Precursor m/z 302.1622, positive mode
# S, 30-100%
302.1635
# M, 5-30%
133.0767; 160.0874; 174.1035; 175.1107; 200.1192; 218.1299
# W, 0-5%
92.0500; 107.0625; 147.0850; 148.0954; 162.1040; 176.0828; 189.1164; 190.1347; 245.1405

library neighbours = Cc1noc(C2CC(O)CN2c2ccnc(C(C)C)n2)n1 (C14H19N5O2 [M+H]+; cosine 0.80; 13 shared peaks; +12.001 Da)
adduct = [M+H]+
neutral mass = 301.1539
formula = C15H19N5O2
smiles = Cc1cc(N2CC(O)CC2c2nc(C)no2)nc(C2CC2)n1
instrument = Bruker timsTOF Pro 2
collision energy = 20/40/60 eV combined
ccs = 171.5
